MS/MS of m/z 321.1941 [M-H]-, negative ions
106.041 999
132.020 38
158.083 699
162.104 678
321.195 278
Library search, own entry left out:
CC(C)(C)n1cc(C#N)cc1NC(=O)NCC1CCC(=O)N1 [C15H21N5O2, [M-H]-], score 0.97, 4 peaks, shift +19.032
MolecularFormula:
C16H26N4O3
Exercise: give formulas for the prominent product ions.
162.104 C9H12N3-, 158.083 C7H12NO3-, 132.020 C6H2N3O-, 106.041 C5H4N3-
Structure, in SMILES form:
N(C(=O)NCC(C)(O)CCOC)c1cc(C#N)cn1C(C)(C)C
MS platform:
Bruker timsTOF Pro 2
Collision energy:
20/40/60 eV combined
Collision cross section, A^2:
186.7
